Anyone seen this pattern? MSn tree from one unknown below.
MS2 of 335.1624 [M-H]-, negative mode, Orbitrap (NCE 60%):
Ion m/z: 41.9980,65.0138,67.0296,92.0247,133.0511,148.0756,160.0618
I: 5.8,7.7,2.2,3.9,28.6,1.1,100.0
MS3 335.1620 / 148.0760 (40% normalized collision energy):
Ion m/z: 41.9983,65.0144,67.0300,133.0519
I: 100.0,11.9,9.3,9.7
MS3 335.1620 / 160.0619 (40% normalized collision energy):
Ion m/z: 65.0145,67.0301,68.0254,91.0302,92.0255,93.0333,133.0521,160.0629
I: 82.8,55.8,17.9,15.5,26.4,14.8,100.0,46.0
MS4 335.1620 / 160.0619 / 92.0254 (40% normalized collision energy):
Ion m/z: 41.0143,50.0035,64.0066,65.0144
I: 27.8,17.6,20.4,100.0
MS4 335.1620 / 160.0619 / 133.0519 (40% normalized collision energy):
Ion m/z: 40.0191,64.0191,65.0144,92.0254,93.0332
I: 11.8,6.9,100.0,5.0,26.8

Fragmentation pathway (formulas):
C18H19N6O-, minus C9H9N5 gives C9H10NO-
C18H19N6O-, minus C11H13NO gives C7H6N5-, minus C3H4N2 gives C4H2N3-
C18H19N6O-, minus C11H13NO gives C7H6N5-, minus CHN gives C6H5N4-
formula: C18H20N6O
smiles: CCc1ccc(C(=O)NCCNc2cc(-n3cccn3)ncn2)cc1
